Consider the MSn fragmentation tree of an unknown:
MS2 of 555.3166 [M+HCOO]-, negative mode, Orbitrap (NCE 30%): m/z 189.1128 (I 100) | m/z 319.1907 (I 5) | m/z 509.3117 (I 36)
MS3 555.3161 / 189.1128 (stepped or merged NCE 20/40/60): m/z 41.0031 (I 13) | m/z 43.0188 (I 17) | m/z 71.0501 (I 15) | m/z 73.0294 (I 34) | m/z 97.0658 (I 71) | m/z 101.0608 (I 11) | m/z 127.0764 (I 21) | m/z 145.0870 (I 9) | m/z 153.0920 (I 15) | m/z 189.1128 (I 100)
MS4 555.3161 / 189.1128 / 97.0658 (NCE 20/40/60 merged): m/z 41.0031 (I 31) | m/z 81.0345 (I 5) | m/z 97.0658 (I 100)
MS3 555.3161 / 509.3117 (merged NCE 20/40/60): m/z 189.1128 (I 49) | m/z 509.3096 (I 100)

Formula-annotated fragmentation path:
C29H47O10-, minus C20H30O6 gives C9H17O4-, minus C3H8O3 gives C6H9O-
C29H47O10-, minus CH2O2 gives C28H45O8-
- Formula: C28H46O8
- State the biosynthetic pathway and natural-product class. Terpenoids / Steroids / Ecdysteroids
- Structure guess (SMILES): CC(CC(O)C(C)(O)C1CCC2(O)C3=CC(=O)C4CC(O)C(O)CC4(C)C3CCC12C)C(C)(O)CO
